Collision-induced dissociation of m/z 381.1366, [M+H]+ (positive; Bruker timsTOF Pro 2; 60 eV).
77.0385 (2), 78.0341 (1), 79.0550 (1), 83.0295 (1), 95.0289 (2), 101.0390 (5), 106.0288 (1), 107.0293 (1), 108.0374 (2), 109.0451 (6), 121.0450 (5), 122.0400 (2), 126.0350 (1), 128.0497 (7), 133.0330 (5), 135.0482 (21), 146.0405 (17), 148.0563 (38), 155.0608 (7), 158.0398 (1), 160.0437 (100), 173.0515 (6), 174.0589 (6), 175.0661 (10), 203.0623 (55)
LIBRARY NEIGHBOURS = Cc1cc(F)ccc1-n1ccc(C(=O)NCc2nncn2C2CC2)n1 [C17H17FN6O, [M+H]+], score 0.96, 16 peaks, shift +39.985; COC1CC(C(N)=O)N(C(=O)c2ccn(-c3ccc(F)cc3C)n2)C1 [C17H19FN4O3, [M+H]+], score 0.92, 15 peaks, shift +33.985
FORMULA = C20H17FN4O3
RDBE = 14
SMILES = Cc1cc(F)ccc1-n1ccc(C(=O)Nc2ccc3c(c2)NC(=O)C(C)O3)n1
NAME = 1-(4-fluoro-2-methylphenyl)-N-(2-methyl-3-oxo-3,4-dihydro-2H-1,4-benzoxazin-6-yl)-1H-pyrazole-3-carboxamide
